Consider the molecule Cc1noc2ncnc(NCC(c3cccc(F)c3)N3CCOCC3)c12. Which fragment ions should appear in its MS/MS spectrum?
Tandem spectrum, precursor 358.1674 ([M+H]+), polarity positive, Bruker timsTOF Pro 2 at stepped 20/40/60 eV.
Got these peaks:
strong (>30%): 271.1005 [C14H12FN4O+]
medium (5-30%): 107.0247 133.0458 [C9H6F+] 358.1683 [C18H21FN5O2+]
weak (<5%): 109.0451 [C7H6F+] 146.0407 [C9H5FN+] 244.0890
CCS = 184.1
